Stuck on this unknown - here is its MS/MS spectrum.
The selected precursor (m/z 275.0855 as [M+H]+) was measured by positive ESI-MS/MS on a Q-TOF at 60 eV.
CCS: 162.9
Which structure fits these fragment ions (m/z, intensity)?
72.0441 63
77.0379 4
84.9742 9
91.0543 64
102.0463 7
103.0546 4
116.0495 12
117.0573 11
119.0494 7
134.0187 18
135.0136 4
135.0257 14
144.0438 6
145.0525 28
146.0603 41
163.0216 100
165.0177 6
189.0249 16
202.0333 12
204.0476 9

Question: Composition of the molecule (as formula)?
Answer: C14H14N2O2S
Question: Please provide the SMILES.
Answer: CN(C)C(=O)c1cnc(-c2ccc3c(c2)CCO3)s1
